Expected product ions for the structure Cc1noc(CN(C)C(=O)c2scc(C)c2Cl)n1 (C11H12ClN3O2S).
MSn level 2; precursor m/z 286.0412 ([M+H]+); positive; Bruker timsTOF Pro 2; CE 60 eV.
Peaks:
Peak m/z	Relative	ion
78.9408	242
87.0000	524
94.9957	220	C5H3S+
96.0033	139	C5H4S+
130.9726	295	C5H4ClS+
158.9673	1000	C6H4ClOS+
Collision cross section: 158.5
